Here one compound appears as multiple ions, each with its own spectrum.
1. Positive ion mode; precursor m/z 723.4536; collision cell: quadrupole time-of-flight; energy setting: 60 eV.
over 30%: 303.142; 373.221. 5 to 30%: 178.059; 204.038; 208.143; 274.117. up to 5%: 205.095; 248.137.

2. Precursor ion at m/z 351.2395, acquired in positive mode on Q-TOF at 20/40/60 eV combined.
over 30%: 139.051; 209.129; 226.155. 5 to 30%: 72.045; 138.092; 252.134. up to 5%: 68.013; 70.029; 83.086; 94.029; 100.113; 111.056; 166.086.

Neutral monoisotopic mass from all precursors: 350.2322 from 723.4536 as [2M+Na]+; 350.2322 from 351.2395 as [M+H]+.
Q: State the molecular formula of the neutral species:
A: C18H30N4O3
Q: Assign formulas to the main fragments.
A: from the [M+H]+ precursor, 252.134 C12H18N3O3+, 226.155 C11H20N3O2+, 209.129 C11H17N2O2+, 139.051 C6H7N2O2+, 72.045 C3H6NO+
Q: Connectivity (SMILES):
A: CCC(CC)c1cc(C(=O)NCCNC(=O)NC2CCCCC2)on1
